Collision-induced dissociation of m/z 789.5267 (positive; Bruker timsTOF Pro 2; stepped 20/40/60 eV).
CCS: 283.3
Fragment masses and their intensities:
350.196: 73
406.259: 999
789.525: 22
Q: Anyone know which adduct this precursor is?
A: [2M+Na]+
Q: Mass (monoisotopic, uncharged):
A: 383.2685
Q: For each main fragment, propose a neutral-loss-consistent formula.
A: 406.259 C22H33N5NaO+, 350.196 C18H25N5NaO+
Q: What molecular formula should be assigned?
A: C22H33N5O
Q: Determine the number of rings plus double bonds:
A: 9
Q: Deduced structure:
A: CCn1cnnc1C1CCCN(CC(=O)N(Cc2ccccc2)C(C)(C)C)C1
